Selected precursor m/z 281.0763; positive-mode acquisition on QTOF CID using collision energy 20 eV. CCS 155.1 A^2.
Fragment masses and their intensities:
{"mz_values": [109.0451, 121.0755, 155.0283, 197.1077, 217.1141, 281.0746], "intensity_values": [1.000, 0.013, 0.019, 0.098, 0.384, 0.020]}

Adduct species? [M+H]+
Identify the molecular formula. C13H13FN2O2S
Rings/DBs: 8
Give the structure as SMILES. Cc1ccnc(NS(=O)(=O)Cc2ccc(F)cc2)c1
